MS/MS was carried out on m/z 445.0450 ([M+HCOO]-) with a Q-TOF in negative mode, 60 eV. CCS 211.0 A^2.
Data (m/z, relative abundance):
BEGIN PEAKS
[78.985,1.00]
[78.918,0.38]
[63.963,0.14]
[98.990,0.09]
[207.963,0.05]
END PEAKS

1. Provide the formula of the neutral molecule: C16H21BrN2O3S
2. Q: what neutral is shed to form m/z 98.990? C13H19BrN2O4
3. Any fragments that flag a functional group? 78.918 = bromide
4. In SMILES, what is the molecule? S1(=O)(=O)CCC(NC(=O)NC(c2ccc(Br)cc2)C2CCC2)C1
